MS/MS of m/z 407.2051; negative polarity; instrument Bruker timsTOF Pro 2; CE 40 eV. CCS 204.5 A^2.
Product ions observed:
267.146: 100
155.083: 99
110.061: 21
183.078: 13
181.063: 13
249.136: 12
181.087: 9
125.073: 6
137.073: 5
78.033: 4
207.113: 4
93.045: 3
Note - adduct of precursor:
[M+HCOO]-
What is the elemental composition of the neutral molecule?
C17H26N6O3
Give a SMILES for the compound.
Cc1n[nH]cc1CNC(=O)NC(c1nc(C(C)C)no1)C1CCOCC1
